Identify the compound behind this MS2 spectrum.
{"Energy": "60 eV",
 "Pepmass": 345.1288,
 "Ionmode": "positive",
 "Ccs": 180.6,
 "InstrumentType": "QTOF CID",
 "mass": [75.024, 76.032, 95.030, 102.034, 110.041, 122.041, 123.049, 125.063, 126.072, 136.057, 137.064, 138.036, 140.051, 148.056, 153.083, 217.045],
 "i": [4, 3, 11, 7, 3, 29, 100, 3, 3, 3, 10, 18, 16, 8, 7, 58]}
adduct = [M+H]+
formula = C15H21FN2O4S
smiles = CNS(=O)(=O)c1ccc(N2CCOC3(CCCOC3)C2)c(F)c1
